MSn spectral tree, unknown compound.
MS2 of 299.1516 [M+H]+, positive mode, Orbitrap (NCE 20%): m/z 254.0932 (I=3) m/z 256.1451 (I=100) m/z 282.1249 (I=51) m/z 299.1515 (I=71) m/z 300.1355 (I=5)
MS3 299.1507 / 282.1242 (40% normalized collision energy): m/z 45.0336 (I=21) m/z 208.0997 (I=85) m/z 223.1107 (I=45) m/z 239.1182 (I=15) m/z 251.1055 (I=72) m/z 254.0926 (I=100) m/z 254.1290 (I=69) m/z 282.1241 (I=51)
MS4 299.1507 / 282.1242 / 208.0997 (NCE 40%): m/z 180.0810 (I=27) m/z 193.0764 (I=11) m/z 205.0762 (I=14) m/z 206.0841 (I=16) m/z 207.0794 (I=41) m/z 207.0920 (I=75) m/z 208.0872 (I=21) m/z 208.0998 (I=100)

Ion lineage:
C16H19N4O2+, minus H3N gives C16H16N3O2+, minus C2H4NO2 gives C14H12N2+
1. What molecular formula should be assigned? C16H18N4O2
2. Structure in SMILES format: COCc1cncc(-c2cnc3c(c2)CCCN3C(N)=O)c1
